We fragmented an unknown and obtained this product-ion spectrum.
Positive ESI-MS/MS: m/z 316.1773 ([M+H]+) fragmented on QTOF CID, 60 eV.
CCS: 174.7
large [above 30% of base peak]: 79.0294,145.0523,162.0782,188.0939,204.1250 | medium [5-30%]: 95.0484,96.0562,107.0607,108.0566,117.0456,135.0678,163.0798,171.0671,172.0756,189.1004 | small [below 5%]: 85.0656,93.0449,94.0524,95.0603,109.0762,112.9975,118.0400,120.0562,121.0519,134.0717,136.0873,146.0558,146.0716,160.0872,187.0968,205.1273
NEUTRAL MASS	315.1695
PRECURSOR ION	C16H22N5O2+
FRAGMENTS	204.1250 C10H14N5+, 188.0939 C9H10N5+, 162.0782 C7H8N5+, 145.0523 C7H5N4+, 79.0294 C4H3N2+
FORMULA	C16H21N5O2
RDBE	9
GROUPS	amide, pyrazole, pyrimidine
SMILES	C1OCCCC1C(=O)Nc1cc(C(C)C)nn1-c1ncccn1
